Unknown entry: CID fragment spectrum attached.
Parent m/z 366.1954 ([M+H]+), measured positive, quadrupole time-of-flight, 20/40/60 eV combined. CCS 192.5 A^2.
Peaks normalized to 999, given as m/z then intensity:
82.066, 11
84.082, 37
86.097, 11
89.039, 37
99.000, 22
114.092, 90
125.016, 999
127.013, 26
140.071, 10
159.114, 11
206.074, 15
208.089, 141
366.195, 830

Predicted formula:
C19H28ClN3O2
Molecular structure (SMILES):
C1C(C(=O)NC2CCN(Cc3ccc(Cl)cc3)CC2)OCCN1CC
